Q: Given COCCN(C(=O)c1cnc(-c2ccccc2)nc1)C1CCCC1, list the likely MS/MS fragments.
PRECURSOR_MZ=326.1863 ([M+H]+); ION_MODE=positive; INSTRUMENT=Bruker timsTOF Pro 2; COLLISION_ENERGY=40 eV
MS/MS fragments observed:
82.029	26
110.097	10
128.050	7
142.123	33
155.061	20
183.056	100
185.071	26
226.098	17
